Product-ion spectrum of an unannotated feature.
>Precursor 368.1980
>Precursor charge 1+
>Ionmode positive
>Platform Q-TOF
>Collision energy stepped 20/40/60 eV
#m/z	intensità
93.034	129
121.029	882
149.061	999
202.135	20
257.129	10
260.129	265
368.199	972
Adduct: [M+H]+
Formula: C21H25N3O3
Groups: amide, benzene ring, pyridine, piperidine
Smiles: CCOc1ccc(C(=O)N2CCCC(C(=O)Nc3cccc(C)n3)C2)cc1
